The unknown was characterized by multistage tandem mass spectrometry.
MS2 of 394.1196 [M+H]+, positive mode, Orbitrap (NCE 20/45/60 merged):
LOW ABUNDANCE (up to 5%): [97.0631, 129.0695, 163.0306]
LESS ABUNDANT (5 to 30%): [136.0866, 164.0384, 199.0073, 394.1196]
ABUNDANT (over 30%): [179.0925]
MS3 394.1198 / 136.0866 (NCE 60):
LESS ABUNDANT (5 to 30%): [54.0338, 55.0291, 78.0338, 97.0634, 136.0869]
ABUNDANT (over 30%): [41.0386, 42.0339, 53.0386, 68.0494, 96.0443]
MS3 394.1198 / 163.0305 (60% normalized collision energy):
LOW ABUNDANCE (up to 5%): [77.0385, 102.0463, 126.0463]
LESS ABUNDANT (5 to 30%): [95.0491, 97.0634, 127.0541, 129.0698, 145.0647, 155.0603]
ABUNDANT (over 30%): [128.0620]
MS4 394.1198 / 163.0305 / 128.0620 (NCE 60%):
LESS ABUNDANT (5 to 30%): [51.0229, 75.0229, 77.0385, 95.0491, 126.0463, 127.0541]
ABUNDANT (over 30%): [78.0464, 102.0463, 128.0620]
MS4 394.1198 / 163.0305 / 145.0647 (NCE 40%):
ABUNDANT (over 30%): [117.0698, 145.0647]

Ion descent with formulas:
C18H22Cl2N5O+, minus C11H12Cl2N2O gives C7H10N3+
C18H22Cl2N5O+, minus C8H14ClN5O gives C10H8Cl+, minus Cl gives C10H8+
- Based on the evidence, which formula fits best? C18H21Cl2N5O
- Resolved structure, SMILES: Cc1nc2n(n1)CC(NC(=O)N1CCCC1c1ccc(Cl)c(Cl)c1)CC2
